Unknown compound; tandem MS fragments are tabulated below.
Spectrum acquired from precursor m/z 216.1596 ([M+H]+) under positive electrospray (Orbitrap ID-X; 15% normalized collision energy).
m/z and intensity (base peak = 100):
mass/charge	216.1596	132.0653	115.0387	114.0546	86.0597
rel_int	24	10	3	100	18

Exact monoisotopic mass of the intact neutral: 215.1521
Best-matching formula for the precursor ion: C11H22NO3+
Label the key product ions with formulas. 132.0653 C5H10NO3+; 114.0546 C5H8NO2+; 86.0597 C4H8NO+
Q: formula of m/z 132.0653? C5H10NO3+
For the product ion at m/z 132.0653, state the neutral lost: C6H12
Composition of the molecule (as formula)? C11H21NO3
What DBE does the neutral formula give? 2
Assigned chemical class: Organic acids and derivatives > Carboxylic acids and derivatives > Amino acids, peptides, and analogues
Which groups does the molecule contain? ester, ketone, primary amine
Propose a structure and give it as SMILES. CCCCCCOC(=O)CCC(=O)CN
Identify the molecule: Hexaminolevulinate
